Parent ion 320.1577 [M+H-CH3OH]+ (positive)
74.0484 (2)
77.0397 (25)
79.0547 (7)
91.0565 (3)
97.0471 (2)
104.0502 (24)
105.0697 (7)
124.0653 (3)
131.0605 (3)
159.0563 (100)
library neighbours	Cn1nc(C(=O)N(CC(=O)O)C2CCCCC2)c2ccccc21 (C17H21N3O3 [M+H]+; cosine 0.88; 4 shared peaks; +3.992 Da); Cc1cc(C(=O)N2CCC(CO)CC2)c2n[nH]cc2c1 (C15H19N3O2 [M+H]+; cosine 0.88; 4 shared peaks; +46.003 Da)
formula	C18H23F2N3O2
precursor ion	C17H20F2N3O+
smiles	c1cccc2c(C(=O)NCC3(OC)CCC(C(F)F)CC3)nn(C)c12
instrument	Bruker timsTOF Pro 2
collision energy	60 eV
ccs	174.8
